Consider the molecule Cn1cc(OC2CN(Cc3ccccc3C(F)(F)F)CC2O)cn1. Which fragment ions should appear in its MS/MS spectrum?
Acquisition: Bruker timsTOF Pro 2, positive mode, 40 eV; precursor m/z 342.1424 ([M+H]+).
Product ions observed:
m/e,Int. [%],ion
109.0457,5,
141.0520,2,
159.0425,100,C8H6F3+
168.0631,28,
188.0693,24,C9H9F3N+
226.0848,7,C12H11F3N+
228.1003,22,C12H13F3N+
342.1432,2,C16H19F3N3O2+
